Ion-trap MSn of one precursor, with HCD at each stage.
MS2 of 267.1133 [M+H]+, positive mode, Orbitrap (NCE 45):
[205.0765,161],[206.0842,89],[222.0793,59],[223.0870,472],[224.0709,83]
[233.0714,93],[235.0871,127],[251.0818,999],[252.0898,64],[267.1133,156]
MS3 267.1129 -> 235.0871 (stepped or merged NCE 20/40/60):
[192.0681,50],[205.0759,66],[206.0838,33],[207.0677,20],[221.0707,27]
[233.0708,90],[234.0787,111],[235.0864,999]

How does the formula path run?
C16H15N2O2+ -(CH4O)-> C15H11N2O+
{"formula": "C16H14N2O2", "class": "Benzenoids > Benzene and substituted derivatives", "smiles": "COc1ccc(C=C(C#N)c2cccnc2)cc1OC"}
